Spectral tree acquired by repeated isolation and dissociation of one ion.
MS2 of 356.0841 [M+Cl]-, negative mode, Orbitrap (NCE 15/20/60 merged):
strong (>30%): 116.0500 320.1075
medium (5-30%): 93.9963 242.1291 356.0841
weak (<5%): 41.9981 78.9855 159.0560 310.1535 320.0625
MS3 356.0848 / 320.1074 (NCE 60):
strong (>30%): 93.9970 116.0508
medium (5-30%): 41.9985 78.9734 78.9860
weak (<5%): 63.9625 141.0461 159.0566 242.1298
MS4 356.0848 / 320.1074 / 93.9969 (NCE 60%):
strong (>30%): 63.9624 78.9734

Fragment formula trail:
C15H19ClN3O3S-, minus ClH gives C15H18N3O3S-, minus C14H14N2O gives CH4NO2S-
Question: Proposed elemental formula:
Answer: C15H19N3O3S
Question: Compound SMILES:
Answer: CS(=O)(=O)N1CCCC(NC(=O)c2cc3ccccc3[nH]2)C1
Question: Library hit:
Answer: N-(1-methanesulfonylpiperidin-3-yl)-1H-indole-2-carboxamide
